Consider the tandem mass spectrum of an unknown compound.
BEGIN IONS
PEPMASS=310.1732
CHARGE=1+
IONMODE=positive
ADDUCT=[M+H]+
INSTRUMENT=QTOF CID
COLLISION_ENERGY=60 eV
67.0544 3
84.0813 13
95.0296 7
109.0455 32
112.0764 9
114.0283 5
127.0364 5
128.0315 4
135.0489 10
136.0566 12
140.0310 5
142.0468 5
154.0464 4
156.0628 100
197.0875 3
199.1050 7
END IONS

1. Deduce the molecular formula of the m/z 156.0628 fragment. C8H8F2N+
2. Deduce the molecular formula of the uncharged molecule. C16H21F2N3O
3. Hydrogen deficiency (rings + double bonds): 7
4. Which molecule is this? rac-(1R,3S)-3-[4-(2,5-difluorophenyl)piperazine-1-carbonyl]cyclopentan-1-amine
5. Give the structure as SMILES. NC1CCC(C(=O)N2CCN(c3cc(F)ccc3F)CC2)C1
